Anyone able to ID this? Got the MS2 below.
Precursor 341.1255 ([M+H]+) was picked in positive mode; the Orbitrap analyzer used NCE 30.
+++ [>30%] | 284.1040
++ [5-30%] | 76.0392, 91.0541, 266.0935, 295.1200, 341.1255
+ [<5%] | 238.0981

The [M+H]+ assignment implies a neutral mass of 341.1255 - 1.0073 = 340.1182 Da.
5 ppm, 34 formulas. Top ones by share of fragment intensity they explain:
C14H17FN4O5 -0.2 ppm, 100%
C15H21N2O5P -1.7 ppm, 100%
C17H16N4O4 +3.1 ppm, 100%
Candidate C17H16N4O4 preferred (+3.1 ppm, RDBE 12); candidates such as C14H17FN4O5 achieve the same coverage only with more heteroatom kinds.
Which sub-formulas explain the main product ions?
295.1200 C16H15N4O2+, loss of formic acid (or H2O + CO) (CH2O2)
266.0935 C15H12N3O2+, loss of glycine (C2H5NO2)
91.0541 C7H7+, loss of C10H10N4O4; benzyl/tropylium
76.0392 C2H6NO2+, loss of C15H11N3O2
Cleaved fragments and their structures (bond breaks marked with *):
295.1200 *CNC(=O)c1c(=O)cc(CCc2ccccc2)n2[nH]cnc12
266.0935 *C(=O)c1c(=O)cc(CCc2ccccc2)n2[nH]cnc12
91.0541 *Cc1ccccc1
76.0392 *NCC(=O)O
Spectrum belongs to Enarodustat (C17H16N4O4); structure given as O=C(O)CNC(=O)c1c(=O)cc(CCc2ccccc2)n2[nH]cnc12.
Isomers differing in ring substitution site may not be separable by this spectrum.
